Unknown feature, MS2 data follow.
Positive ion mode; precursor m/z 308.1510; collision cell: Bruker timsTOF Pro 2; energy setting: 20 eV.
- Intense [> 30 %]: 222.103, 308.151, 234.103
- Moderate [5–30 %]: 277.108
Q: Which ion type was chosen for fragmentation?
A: [M+H]+
Q: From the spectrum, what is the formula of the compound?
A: C17H17N5O
Q: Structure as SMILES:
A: CNC(=O)NCc1cn(-c2ccccc2)nc1-c1ccncc1
